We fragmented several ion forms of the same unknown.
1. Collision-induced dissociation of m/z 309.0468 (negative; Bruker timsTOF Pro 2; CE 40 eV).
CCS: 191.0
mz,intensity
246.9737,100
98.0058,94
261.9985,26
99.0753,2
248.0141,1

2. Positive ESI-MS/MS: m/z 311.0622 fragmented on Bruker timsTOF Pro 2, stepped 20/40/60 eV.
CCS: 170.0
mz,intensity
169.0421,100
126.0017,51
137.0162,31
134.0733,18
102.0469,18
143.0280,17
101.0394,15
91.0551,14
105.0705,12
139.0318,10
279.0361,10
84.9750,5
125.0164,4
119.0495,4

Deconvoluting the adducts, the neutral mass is 310.0541 from 309.0468 as [M-H]-; 310.0549 from 311.0622 as [M+H]+.
Neutral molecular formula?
C14H15ClN2O2S
Formula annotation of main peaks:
from the [M-H]- precursor, 261.9985 C12H7ClN2OS-, 246.9737 C11H4ClN2OS-, 98.0058 C4H4NS-
Tentative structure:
COCC(NC(=O)c1csnc1C)c1ccc(Cl)cc1
